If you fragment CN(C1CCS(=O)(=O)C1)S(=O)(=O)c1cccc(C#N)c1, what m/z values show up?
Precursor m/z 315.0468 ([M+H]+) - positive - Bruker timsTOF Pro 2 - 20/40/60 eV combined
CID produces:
70.067: 7
74.015: 7
75.023: 8
76.018: 9
83.072: 10
102.034: 100
114.036: 21
119.016: 31
119.021: 11
130.039: 16
130.043: 11
132.048: 14
165.995: 7
165.999: 15
197.036: 30
197.041: 43
